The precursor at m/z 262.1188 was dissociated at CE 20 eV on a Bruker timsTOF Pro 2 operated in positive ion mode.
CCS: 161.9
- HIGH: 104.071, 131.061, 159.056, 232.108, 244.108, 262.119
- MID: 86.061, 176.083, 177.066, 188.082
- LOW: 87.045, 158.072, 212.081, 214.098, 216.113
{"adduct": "[M+H]+", "neutral_mass": "261.1113", "precursor_ion": "C13H16N3O3+", "fragments": "232.108 C12H14N3O2+, 159.056 C9H7N2O+, 131.061 C8H7N2+", "neutral_losses": "CH2O (formaldehyde) to 232.108", "formula": "C13H15N3O3", "rdbe": "8", "groups": "amide; benzene ring; pyrazole", "smiles": "O=C(Cc1n[nH]c2ccccc12)NCC1COCO1"}
